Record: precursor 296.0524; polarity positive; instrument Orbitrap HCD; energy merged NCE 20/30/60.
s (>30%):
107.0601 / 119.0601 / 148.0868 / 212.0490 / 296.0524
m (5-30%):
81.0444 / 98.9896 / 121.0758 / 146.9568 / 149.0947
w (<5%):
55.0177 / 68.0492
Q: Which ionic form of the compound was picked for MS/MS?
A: [M+H]+
Q: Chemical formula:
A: C12H13N3O2S2
Q: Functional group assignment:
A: sulfonamide; pyrrolidine; thiophene
Q: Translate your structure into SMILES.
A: O=S(=O)(c1cccs1)N1CCC(c2cnccn2)C1
